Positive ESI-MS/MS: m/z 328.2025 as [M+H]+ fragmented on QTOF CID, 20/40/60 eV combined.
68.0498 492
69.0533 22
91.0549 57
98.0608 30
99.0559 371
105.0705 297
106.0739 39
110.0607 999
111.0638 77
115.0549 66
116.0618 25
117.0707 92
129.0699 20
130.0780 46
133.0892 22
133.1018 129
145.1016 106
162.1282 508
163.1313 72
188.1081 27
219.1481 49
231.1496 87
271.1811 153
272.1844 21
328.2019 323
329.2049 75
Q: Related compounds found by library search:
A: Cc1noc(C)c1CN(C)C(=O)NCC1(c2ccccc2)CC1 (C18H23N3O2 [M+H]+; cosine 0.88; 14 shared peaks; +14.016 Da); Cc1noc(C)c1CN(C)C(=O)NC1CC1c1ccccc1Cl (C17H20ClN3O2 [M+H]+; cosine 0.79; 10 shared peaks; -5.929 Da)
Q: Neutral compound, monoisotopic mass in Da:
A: 327.1947
Q: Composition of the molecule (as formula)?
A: C19H25N3O2
Q: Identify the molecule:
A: 1-[(3,5-dimethyl-1,2-oxazol-4-yl)methyl]-1-methyl-3-{[1-(2-methylphenyl)cyclopropyl]methyl}urea
Q: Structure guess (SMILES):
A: Cc1ccccc1C1(CNC(=O)N(C)Cc2c(C)noc2C)CC1
